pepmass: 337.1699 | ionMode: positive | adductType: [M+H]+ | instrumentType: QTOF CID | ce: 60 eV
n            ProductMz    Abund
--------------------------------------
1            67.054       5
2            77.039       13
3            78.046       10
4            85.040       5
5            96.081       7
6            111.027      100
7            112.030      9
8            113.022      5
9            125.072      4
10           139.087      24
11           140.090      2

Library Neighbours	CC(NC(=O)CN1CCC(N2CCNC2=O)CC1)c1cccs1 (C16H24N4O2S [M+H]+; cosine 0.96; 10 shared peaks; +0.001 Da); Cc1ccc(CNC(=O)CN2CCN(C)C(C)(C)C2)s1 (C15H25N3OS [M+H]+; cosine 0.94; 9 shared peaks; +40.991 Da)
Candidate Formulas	C16H24N4O2S (+1.9 ppm), C15H29ClN2O2S (-3.6 ppm), C11H24F4N4OS (+5.7 ppm), C16H21FN4O3 (+8.5 ppm), C12H20N10S (+9.9 ppm); 43 CHNOPSFCl formulas within 10 ppm
Formula	C16H24N4O2S
Rdbe	7
Smiles	Cc1ccc(CNC(=O)CN2CCC(N3CCNC3=O)CC2)s1
